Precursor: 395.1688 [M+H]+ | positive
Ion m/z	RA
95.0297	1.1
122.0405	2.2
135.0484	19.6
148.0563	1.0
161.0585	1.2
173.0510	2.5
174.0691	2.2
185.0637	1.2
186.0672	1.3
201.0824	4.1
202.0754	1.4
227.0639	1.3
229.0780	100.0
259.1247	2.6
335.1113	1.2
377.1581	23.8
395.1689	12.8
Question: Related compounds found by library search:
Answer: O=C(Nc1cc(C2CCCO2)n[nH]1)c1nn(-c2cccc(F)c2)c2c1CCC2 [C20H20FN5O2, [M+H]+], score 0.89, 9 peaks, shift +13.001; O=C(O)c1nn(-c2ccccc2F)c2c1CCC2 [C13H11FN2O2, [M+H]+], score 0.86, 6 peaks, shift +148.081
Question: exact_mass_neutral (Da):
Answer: 394.1605
Question: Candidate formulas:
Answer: C19H21F3N4O2 (-0.3 ppm), C16H25ClF6N2 (+1.2 ppm), C22H20F2N4O (+2.6 ppm), C24H26O3S (+3.2 ppm), C17H23FN6O2S (+7.1 ppm); 121 CHNOPSFCl formulas within 10 ppm
Question: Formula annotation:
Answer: C22H20F2N4O
Question: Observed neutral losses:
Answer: H2O (water) to 377.1581
Question: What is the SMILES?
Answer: O=C(Nc1c(F)cccc1NC1CC1)c1nn(-c2ccccc2F)c2c1CCC2
Question: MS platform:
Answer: Bruker timsTOF Pro 2
Question: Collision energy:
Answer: 20/40/60 eV combined
Question: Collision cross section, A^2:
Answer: 196.2
